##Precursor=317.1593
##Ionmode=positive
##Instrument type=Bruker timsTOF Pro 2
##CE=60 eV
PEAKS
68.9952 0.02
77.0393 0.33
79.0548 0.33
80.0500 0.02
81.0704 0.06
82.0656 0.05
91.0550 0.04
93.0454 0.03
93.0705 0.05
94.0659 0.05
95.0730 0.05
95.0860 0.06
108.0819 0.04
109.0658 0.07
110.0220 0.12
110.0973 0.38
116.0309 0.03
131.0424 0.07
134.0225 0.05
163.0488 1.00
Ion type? [M+H]+
Neutral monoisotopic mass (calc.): 316.1511
Major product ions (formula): 163.0488 C6H6F3N2+, 134.0225 C5H3F3N+, 116.0309 C5H4F2N+, 110.0973 C7H12N+, 109.0658 C7H9O+, 95.0860 C7H11+, 82.0656 C5H8N+, 81.0704 C6H9+
Which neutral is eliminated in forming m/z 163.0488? C8H14N2O
Top-ranked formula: C14H19F3N4O
Sum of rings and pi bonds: 6
Candidate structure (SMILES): n1c(C(F)(F)F)cc(CNC(=O)C2NCC23CCCC3)n1C
